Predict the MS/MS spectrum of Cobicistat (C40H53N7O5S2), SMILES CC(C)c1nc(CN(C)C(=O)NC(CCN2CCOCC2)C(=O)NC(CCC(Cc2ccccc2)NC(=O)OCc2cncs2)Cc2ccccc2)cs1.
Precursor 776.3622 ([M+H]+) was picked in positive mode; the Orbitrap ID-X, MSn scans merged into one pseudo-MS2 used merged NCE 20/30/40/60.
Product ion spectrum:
44.9793 / 27 | 56.0493 / 6 <C3H6N+> | 70.9947 / 13 | 91.0538 / 21 <C7H7+> | 98.0056 / 100 <C4H4NS+> | 99.0186 / 6 | 100.0754 / 26 <C5H10NO+> | 117.0694 / 12 <C9H9+> | 127.0499 / 23 | 131.0851 / 11 <C10H11+> | 140.0525 / 11 <C7H10NS+> | 171.0946 / 8 <C8H15N2S+> | 214.1183 / 14 <C9H16N3O3+> | 448.2582 / 5 | 545.2588 / 6 | 606.2732 / 28 <C32H40N5O5S+>
